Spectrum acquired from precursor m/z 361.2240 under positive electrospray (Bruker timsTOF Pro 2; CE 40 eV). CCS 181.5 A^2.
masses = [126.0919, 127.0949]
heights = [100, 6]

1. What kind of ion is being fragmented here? [M+H]+
2. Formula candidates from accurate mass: C10H30FN8O3P (+1.3 ppm), C16H29FN4O4 (-1.6 ppm), C19H28N4O3 (+1.6 ppm); 29 CHNOPSFCl formulas within 10 ppm
3. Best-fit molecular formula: C19H28N4O3
4. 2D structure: CCOc1cccc(N2CCN(C(=O)C(CC)N3CCCC3=O)CC2)n1
